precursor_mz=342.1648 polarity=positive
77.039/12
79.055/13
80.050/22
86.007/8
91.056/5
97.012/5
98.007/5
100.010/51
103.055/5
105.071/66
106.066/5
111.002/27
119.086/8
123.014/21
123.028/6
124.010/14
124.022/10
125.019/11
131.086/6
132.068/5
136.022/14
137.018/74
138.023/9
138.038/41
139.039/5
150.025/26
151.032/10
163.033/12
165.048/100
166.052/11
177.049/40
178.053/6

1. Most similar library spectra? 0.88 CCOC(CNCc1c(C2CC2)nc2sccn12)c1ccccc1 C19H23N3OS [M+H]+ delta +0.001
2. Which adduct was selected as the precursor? [M+H]+
3. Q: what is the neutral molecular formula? C19H23N3OS
4. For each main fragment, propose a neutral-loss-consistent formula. 177.049 C9H9N2S+; 165.048 C8H9N2S+; 150.025 C7H6N2S+; 137.018 C6H5N2S+; 105.071 C8H9+
5. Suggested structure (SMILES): Cc1ccc(CC(CO)NCc2c(C3CC3)nc3sccn23)cc1
6. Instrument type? Bruker timsTOF Pro 2
7. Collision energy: 60 eV
